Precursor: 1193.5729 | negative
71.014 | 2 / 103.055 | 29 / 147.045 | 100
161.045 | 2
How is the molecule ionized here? [M+HCOO]-. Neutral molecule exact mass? 1148.5767. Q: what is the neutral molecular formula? C59H88O22. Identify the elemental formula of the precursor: C60H89O24-. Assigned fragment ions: 147.045 C9H7O2-; 103.055 C8H7-. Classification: Lipids and lipid-like molecules > Steroids and steroid derivatives > Steroidal glycosides. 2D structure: COC1CC(OC2CCC3(C)C(=CCC4C3C(OC(C)=O)C(OC(=O)C=Cc3ccccc3)C3(C)C(C(C)O)CCC43O)C2)OC(C)C1OC1CC(OC)C(OC2OC(C)C(OC3OC(CO)C(O)C(O)C3O)C(OC)C2O)C(C)O1. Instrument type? Orbitrap ID-X, MSn scans merged into one pseudo-MS2. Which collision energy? NCE 15/20/40/60 merged.
